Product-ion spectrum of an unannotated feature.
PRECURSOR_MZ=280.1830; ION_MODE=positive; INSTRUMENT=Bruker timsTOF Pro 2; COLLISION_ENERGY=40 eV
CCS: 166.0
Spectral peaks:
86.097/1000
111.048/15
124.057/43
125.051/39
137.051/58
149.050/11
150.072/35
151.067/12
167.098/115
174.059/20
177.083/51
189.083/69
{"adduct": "[M+H]+", "neutral_mass": "279.1747", "precursor_ion": "C15H23FN3O+", "fragments": "189.083 C11H10FN2+, 167.098 C9H12FN2+, 86.097 C5H12N+", "formula": "C15H22FN3O", "rdbe": "6", "groups": "amide; tertiary amine; aniline nitrogen; benzene ring; aryl fluoride", "smiles": "CC(C)N(C)CC(=O)Nc1c(F)cccc1NC1CC1"}
